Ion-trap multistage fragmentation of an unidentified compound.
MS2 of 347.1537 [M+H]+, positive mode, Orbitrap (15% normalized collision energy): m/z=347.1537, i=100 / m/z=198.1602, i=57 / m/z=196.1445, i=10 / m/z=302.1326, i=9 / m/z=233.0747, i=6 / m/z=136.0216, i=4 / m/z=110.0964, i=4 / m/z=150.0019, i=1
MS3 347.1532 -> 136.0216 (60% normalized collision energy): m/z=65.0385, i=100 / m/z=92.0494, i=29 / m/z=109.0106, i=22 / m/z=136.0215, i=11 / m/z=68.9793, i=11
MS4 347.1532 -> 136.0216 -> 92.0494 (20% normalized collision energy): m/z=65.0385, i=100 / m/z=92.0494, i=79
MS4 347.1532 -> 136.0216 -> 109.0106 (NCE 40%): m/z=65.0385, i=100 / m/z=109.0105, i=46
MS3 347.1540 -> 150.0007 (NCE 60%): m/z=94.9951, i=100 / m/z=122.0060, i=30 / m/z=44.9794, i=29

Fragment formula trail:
C17H23N4O2S+ -(C10H19N3O)-> C7H4NOS+
What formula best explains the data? C17H22N4O2S
What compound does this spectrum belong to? 1-(1-{6H-thieno[2,3-b]pyrrole-5-carbonyl}piperidin-4-yl)pyrrolidine-2-carboxamide
Tentative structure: NC(=O)C1CCCN1C1CCN(C(=O)c2cc3ccsc3[nH]2)CC1
